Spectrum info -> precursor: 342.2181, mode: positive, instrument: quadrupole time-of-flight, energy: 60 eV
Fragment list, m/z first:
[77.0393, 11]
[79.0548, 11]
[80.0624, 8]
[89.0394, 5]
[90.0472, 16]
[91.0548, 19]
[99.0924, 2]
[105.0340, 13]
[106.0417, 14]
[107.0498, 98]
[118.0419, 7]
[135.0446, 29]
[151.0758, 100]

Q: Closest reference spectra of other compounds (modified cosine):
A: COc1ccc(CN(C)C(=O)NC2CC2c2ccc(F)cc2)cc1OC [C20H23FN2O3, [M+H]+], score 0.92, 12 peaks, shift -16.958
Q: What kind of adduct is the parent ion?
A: [M+H]+
Q: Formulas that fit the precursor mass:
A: C14H33Cl2N5 (-1.4 ppm), C20H27N3O2 (+1.5 ppm), C10H25F2N9O2 (+2.6 ppm), C17H28F5N (-9.9 ppm); 29 CHNOPSFCl formulas within 10 ppm
Q: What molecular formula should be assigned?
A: C20H27N3O2
Q: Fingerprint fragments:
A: 107.0498 = hydroxybenzyl, 91.0548 = benzyl/tropylium, 77.0393 = phenyl
Q: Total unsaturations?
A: 9
Q: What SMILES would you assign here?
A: COc1ccc(CN2CCN(CCc3ccncc3)CC2)cc1OC
